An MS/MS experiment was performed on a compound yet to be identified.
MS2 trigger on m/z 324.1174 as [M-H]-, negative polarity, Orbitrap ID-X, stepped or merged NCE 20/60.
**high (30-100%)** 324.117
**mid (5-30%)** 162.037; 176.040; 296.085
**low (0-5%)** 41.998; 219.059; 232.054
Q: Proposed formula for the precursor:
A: C18H18N3OS-
Q: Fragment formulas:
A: 296.085 C16H14N3OS-; 232.054 C11H10N3OS-; 219.059 C11H11N2OS-; 176.040 C9H8N2S-
Q: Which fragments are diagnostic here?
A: 41.998 = cyanate
Q: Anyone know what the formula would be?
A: C18H19N3OS
Q: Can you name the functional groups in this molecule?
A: aniline nitrogen, benzene ring, thiophene, pyrimidine
Q: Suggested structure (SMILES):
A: Cn1c(NCc2ccccc2)nc2sc3c(c2c1=O)CCCC3
